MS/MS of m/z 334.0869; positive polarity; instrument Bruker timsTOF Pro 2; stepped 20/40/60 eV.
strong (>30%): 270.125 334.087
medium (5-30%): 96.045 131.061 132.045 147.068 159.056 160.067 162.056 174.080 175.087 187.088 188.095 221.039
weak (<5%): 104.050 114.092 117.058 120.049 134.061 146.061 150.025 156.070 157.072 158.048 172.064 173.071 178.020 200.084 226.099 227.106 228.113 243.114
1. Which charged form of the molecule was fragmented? [M+H]+
2. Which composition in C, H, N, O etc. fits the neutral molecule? C15H15N3O4S
3. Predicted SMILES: COc1ccc(-n2ccnc2S(=O)(=O)Cc2cc(C)on2)cc1
4. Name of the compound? 3-({[1-(4-methoxyphenyl)-1H-imidazol-2-yl]sulfonyl}methyl)-5-methyl-1,2-oxazole
